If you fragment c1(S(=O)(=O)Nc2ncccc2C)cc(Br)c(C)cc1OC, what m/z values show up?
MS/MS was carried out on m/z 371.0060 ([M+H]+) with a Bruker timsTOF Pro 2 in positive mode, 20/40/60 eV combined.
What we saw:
**30-100%** 371.007 108.068 92.062 168.965 91.054 90.047 262.937
**5-30%** 80.050 89.039 81.058 120.057 107.061 108.057 198.973
Ion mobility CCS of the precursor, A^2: 173.2
